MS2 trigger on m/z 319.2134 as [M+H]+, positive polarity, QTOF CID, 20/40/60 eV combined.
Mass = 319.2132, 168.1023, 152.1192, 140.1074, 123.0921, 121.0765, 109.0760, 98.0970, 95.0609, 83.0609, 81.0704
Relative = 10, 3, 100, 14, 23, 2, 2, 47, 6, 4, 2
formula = C17H26N4O2
fragments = 152.1192 C8H14N3+; 140.1074 C8H14NO+; 123.0921 C7H11N2+; 98.0970 C6H12N+; 95.0609 C5H7N2+; 83.0609 C4H7N2+
groups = amide, pyrrolidine, imidazole
smiles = CC(=O)NC1(C(=O)N2CCC(c3nccn3C)C2)CCCCC1
name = N-{1-[3-(1-methyl-1H-imidazol-2-yl)pyrrolidine-1-carbonyl]cyclohexyl}acetamide
